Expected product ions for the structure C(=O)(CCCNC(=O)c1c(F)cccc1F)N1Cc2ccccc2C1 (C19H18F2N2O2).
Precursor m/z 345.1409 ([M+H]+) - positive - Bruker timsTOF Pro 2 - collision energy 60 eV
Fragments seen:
LARGE at m/z 141.0152, 146.0608, 91.0546.
MEDIUM at m/z 113.0201, 118.0656, 119.0496, 188.1074, 120.0814, 117.0579, 93.0703, 128.0497, 105.0701.
Collision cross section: 180.6
